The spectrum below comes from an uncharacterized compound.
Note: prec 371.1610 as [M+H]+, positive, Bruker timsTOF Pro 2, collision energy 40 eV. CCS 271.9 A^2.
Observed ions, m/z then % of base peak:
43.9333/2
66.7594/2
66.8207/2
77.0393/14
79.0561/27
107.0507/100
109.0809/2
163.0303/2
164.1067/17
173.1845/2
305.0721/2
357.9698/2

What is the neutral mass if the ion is [M+H]+? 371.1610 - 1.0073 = 370.1537 Da.
Taking C20H22N2O5 from the 86 candidates at 10 ppm (+2.3 ppm error, RDBE 11).
Reading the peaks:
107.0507 C7H7O+, loss of C13H16N2O4
79.0561 C6H7+, loss of C14H16N2O5
77.0393 C6H5+, loss of C14H18N2O5; phenyl
Answer: C20H22N2O5, CCN(CC(=O)Nc1ccc2c(c1)OCCO2)C(=O)COc1ccccc1
